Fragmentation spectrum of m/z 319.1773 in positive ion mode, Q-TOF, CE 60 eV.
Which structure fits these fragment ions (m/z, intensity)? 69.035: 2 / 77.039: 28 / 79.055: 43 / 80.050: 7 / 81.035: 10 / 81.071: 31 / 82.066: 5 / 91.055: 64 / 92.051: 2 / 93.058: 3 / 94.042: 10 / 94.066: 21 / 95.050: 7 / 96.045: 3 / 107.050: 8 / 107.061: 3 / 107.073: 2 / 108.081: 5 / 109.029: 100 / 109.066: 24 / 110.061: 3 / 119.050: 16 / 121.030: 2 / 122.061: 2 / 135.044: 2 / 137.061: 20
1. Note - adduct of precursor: [M+H]+
2. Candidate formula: C16H22N4O3
3. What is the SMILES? COC1CN(C(=O)c2occc2C(C)C)CC1c1cn(C)nn1
